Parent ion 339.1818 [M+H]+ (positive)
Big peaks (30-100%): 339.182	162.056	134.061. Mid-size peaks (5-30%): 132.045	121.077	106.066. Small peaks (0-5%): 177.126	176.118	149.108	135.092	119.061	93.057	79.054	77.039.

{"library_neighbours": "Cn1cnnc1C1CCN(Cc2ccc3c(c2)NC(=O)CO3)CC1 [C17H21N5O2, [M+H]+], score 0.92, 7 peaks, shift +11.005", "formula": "C19H22N4O2", "precursor_ion": "C19H23N4O2+", "groups": "lactam, tertiary amine, benzene ring, pyridine, piperazine", "smiles": "Cc1ccncc1N1CCN(Cc2ccc3c(c2)NC(=O)CO3)CC1", "instrument": "Bruker timsTOF Pro 2", "collision_energy": "20/40/60 eV combined", "ccs": "192.7"}
